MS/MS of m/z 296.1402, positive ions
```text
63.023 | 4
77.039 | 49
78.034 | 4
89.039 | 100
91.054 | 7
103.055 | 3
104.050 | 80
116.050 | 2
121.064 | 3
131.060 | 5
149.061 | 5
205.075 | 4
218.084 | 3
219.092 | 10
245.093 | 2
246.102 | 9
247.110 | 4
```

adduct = [M+H]+
neutral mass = 295.1321
formula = C17H17N3O2
fragments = 247.110 C16H13N3+, 246.102 C16H12N3+, 149.061 C9H9O2+, 131.060 C8H7N2+, 104.050 C7H6N+, 91.054 C7H7+, 89.039 C7H5+, 77.039 C6H5+
smiles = COCc1ccc(C(=O)Nc2ccc(C)c3cn[nH]c23)cc1
instrument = Bruker timsTOF Pro 2
collision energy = 60 eV
ccs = 172.4
